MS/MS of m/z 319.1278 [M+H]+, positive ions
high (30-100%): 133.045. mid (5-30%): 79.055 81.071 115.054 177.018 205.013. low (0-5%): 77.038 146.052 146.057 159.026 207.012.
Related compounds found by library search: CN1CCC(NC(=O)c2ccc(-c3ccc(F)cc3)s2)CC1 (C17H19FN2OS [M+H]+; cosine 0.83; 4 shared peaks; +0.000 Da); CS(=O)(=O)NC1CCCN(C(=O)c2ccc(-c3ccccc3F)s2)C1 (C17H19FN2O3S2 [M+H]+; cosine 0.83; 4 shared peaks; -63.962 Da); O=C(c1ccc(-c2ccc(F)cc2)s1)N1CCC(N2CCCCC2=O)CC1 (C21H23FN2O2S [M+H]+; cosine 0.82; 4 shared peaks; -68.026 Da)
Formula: C17H19FN2OS
Determine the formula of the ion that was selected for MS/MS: C17H20FN2OS+
Annotated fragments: 205.013 C11H6FOS+; 177.018 C10H6FS+; 81.071 C6H9+; 79.055 C6H7+
Connectivity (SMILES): NC1CCC(NC(=O)c2cc(-c3ccc(F)cc3)cs2)CC1
Instrument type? Bruker timsTOF Pro 2
Which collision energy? 60 eV
CCS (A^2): 184.8
